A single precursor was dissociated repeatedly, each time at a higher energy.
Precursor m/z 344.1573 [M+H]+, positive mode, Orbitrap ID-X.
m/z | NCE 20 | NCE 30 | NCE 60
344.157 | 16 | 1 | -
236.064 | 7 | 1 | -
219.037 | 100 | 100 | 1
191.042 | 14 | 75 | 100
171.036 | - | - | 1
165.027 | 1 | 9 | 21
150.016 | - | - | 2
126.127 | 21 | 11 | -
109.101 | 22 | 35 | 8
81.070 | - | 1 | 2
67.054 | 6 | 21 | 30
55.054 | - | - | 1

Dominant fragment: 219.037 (C8H6F3N2O2+) at low energy, 191.042 (C7H6F3N2O+) at high energy.
- Assign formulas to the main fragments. 219.037 C8H6F3N2O2+, 191.042 C7H6F3N2O+, 165.027 C5H4F3N2O+, 126.127 C8H16N+, 109.101 C8H13+, 67.054 C5H7+
- Which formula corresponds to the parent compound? C16H20F3N3O2
- Resolved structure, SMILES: CC(C(=O)NCCC1=CCCCC1)n1nc(C(F)(F)F)ccc1=O
